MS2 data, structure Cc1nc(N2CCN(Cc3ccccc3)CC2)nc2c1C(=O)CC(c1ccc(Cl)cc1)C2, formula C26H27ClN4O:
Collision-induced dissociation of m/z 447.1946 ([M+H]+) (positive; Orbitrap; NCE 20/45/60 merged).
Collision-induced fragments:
strong (>30%): 91.054 [C7H7+] 176.082 [C9H10N3O+] 314.106 [C17H17ClN3O+] 447.195 [C26H28ClN4O+]
medium (5-30%): 340.121 [C19H19ClN3O+]
weak (<5%): 65.038 [C5H5+] 148.087 [C8H10N3+] 202.098 [C11H12N3O+] 288.090 [C15H15ClN3O+] 342.137 [C19H21ClN3O+] 355.132 [C19H20ClN4O+] 404.153 [C24H23ClN3O+]
